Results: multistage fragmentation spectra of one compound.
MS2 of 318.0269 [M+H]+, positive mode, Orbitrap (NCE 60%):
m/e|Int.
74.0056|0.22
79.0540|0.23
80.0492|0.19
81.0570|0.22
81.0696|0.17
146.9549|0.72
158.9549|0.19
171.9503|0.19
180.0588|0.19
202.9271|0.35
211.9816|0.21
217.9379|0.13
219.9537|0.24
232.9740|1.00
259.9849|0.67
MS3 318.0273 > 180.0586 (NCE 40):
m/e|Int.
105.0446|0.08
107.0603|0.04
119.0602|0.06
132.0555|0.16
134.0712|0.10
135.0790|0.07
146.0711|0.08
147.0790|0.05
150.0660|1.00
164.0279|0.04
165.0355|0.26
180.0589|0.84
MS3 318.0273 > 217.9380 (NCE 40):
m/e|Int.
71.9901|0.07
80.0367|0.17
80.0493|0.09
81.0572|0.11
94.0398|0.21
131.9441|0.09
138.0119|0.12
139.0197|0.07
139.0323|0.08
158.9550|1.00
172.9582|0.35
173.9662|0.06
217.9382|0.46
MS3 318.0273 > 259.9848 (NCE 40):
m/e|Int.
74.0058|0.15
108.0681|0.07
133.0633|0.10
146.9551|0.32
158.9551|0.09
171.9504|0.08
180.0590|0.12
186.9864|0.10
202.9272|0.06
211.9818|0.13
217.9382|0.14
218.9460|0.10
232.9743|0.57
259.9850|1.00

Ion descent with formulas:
C11H17BrN3OS+ -(C3H7BrO)-> C8H10N3S+
C11H17BrN3OS+ -(C6H12O)-> C5H5BrN3S+
C11H17BrN3OS+ -(C3H6O)-> C8H11BrN3S+
Determine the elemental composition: C11H16BrN3OS
Elucidated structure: CC1CN(c2nc(SC)ncc2Br)CC(C)O1
